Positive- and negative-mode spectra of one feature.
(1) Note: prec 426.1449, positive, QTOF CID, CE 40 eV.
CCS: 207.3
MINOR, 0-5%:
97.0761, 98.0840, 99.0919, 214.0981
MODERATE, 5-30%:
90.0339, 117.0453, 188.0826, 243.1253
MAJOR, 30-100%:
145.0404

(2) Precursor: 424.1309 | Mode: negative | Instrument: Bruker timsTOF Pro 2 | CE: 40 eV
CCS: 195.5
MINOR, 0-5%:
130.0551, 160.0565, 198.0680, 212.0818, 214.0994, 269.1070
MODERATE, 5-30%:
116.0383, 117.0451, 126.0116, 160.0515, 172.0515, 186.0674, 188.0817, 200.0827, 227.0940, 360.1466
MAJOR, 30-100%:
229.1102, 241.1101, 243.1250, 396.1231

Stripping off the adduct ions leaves 425.1376 from 426.1449 as [M+H]+; 425.1382 from 424.1309 as [M-H]-.
Formula	C20H20ClN7O2
Fragments	from the [M+H]+ precursor, 188.0826 C10H10N3O+, 145.0404 C8H5N2O+, 117.0453 C7H5N2+, 99.0919 C5H11N2+, 90.0339 C6H4N+
Smiles	O=C(c1cccc(-n2cnnn2)c1)N1CCN(CC(=O)Nc2ccccc2Cl)CC1
